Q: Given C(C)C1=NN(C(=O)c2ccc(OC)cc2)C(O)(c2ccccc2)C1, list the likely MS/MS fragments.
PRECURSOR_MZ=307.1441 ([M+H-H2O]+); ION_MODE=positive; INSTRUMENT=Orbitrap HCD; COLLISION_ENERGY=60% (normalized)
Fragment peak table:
79.0539 47
92.0253 89
95.0488 218
105.0444 99
125.0594 151
135.0437 999
135.0551 144
135.0914 46
